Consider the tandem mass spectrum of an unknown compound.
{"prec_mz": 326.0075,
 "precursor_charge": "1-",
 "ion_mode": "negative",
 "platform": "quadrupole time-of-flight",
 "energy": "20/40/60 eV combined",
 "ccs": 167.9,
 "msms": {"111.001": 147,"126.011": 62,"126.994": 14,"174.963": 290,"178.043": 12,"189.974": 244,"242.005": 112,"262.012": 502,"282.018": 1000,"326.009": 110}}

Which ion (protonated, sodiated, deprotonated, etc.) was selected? [M-H]-
Neutral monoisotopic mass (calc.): 327.0144
Can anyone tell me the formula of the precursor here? C11H11ClF2NO4S-
What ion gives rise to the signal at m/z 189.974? C6H5ClNO2S-
Name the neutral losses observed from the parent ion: CO2 (carbon dioxide) to 282.018
What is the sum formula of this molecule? C11H12ClF2NO4S
Predicted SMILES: CCC(F)(F)CNS(=O)(=O)c1ccc(C(=O)O)cc1Cl
What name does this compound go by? 3-chloro-4-[(2,2-difluorobutyl)sulfamoyl]benzoic acid
